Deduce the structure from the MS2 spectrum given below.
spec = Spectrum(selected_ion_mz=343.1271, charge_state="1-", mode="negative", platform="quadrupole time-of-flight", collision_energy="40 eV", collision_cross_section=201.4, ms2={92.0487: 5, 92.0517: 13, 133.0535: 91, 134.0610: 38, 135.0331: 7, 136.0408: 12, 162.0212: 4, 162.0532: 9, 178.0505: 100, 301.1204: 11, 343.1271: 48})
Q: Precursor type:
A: [M-H]-
Q: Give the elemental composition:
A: C16H19F3N2O3
Q: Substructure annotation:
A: ester, amide, tertiary amine, benzene ring, piperidine, trifluoromethyl
Q: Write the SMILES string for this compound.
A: C(=O)(OC1CCN(CC(F)(F)F)CC1)c1ccc(NC(C)=O)cc1
